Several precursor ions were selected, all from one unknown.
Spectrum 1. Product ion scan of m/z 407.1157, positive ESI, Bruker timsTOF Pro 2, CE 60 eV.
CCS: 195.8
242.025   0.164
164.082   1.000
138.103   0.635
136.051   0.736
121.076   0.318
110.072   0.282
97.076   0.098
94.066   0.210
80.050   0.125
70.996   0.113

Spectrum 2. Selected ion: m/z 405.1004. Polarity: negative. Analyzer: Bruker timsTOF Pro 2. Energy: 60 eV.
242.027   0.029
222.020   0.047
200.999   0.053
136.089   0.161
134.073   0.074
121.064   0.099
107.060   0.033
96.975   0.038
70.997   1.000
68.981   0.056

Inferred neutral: 406.1084 from 407.1157 as [M+H]+, 406.1077 from 405.1004 as [M-H]-
Q: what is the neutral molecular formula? C19H17F3N4OS
What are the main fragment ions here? from the [M-H]- precursor, 134.073 C7H8N3-, 107.060 C6H7N2-
Translate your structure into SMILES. Cn1nc2c(c1NC(=O)Cc1csc(-c3ccc(C(F)(F)F)cc3)n1)CCC2
